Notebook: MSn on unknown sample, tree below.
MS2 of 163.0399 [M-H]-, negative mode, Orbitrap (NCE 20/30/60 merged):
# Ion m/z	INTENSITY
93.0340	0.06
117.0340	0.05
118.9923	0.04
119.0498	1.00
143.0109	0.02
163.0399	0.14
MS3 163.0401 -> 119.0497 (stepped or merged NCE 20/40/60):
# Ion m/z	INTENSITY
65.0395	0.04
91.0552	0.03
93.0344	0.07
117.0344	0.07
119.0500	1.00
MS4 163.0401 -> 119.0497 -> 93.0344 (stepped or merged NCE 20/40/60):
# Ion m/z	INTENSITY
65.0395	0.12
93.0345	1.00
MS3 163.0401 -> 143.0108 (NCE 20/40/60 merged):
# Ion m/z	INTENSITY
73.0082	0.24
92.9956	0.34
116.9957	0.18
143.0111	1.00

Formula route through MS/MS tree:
C9H7O3- -(CO2)-> C8H7O- -(C2H2)-> C6H5O-
Question: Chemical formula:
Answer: C9H8O3
Question: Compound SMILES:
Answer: O=C(O)C1Cc2ccccc2O1
